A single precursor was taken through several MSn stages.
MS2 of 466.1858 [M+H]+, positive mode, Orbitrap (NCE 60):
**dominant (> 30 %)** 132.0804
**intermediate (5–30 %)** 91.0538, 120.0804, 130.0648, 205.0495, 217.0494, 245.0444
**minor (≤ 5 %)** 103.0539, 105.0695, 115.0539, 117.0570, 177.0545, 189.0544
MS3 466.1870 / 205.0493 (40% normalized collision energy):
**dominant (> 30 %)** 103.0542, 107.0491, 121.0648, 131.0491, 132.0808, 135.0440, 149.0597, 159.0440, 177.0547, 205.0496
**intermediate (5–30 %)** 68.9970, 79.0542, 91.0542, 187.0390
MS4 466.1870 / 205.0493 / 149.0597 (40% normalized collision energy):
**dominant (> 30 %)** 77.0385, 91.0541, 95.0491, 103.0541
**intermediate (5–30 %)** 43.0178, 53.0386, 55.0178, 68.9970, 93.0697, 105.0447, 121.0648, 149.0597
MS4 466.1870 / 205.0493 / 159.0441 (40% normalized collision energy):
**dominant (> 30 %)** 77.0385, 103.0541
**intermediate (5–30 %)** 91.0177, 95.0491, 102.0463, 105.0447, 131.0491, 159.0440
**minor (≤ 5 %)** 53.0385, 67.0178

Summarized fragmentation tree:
C26H28NO7+, minus C15H19NO3 gives C11H9O4+, minus C2O2 gives C9H9O2+
C26H28NO7+, minus C15H19NO3 gives C11H9O4+, minus CH2O2 gives C10H7O2+
- Top-ranked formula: C26H27NO7
- Compound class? Organic acids and derivatives / Carboxylic acids and derivatives
- SMILES: Cc1cc(=O)oc2c3c(cc(OCC(=O)NC(Cc4ccccc4)C(=O)O)c12)OC(C)(C)CC3
